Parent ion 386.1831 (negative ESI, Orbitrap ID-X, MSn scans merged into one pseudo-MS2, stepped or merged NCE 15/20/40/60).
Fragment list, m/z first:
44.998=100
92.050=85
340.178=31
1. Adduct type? [M+HCOO]-
2. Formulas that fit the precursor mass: C18H23N5O2 (-0.8 ppm), C13H24ClN9 (+1.7 ppm), C17H27NO6 (+3.1 ppm), C15H24FN5O3 (-4.2 ppm); 15 CHNOPSFCl formulas within 5 ppm
3. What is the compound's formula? C18H23N5O2
4. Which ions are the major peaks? 340.178 C18H22N5O2-; 92.050 C6H6N-
5. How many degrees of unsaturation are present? 10
6. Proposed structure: CCCOc1nccnc1N1CCC(NC(=O)Cc2cccnc2)C1
7. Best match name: N-[1-(3-PROPOXYPYRAZIN-2-YL)PYRROLIDIN-3-YL]-2-(PYRIDIN-3-YL)ACETAMIDE
